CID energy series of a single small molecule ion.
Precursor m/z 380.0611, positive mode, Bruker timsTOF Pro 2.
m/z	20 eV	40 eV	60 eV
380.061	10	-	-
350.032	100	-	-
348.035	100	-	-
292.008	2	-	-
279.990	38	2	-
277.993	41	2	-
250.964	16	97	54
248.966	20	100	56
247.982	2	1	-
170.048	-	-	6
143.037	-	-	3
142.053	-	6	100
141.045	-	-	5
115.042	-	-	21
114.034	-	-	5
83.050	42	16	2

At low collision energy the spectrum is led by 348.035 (C15H15BrN3O2+); at high energy, 142.053 (C9H6N2+) takes over.
{"adduct": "[M+H]+", "fragments": "348.035 C15H15BrN3O2+; 277.993 C11H9BrN3O+; 248.966 C10H6BrN2O+; 142.053 C9H6N2+; 83.050 C5H7O+", "formula": "C16H18BrN3O3", "smiles": "CCC(CNC(=O)c1ccn(-c2ccc(Br)cc2)n1)C(=O)OC"}
